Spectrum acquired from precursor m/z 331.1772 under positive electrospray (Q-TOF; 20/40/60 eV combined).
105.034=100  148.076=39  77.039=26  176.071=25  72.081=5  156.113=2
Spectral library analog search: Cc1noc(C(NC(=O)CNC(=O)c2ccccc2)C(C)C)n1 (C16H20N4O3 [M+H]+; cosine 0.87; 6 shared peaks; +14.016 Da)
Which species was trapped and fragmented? [M+H]+
Monoisotopic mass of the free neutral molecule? 330.1692
Formulas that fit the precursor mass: C17H22N4O3 (+2.2 ppm), C12H23ClN8O (+4.8 ppm), C12H22F4N4O2 (+6.2 ppm); 39 CHNOPSFCl formulas within 10 ppm
Write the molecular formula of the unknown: C17H22N4O3
Which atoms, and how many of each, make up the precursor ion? C17H23N4O3+
Motif-indicating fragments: 105.034 = benzoyl, 77.039 = phenyl
Molecular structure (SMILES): Cc1noc(C(NC(=O)C(C)NC(=O)c2ccccc2)C(C)C)n1
Substance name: N-[2-methyl-1-(3-methyl-1,2,4-oxadiazol-5-yl)propyl]-2-(phenylformamido)propanamide
